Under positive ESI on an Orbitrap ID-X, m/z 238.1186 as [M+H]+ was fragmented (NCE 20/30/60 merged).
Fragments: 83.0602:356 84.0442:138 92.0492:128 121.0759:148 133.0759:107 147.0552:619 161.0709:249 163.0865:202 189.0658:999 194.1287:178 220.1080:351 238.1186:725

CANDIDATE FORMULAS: C11H15N3O3 (-0.1 ppm), C9H17F2N3S (+0.8 ppm), C6H16ClN7O (+3.5 ppm), C8H16FN3O4 (-4.9 ppm)
FORMULA: C11H15N3O3
NEUTRAL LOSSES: H2O (water) to 220.1080
GROUPS: carboxylic acid; lactam; pyrazole
SMILES: CN1C(=O)CCC(C(=O)O)C1c1ccnn1C
